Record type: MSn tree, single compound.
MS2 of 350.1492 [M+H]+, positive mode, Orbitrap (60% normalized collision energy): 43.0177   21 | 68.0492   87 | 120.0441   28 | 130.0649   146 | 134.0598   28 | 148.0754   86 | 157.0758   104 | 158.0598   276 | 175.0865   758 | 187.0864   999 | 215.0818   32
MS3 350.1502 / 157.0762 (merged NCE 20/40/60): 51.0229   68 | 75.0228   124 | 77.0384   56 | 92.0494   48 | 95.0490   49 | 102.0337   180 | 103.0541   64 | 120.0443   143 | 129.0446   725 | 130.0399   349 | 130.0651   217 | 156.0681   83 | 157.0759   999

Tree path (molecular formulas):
C20H20N3O3+, minus C10H11NO3 gives C10H9N2+
{"formula": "C20H19N3O3", "smiles": "CCc1nc(OCC(=O)Nc2cccc(C(C)=O)c2)c2ccccc2n1"}
